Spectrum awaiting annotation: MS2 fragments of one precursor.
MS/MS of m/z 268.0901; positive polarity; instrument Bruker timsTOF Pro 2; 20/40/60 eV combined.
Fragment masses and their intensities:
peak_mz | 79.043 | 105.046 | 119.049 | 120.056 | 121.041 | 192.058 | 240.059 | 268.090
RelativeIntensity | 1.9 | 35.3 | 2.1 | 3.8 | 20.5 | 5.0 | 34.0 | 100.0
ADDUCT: [M+H]+
FORMULA: C12H11F2N3O2
SMILES: OC1(C(F)(F)c2nc(-c3ccncc3)no2)CCC1
NAME: 1-{difluoro[3-(pyridin-4-yl)-1,2,4-oxadiazol-5-yl]methyl}cyclobutan-1-ol
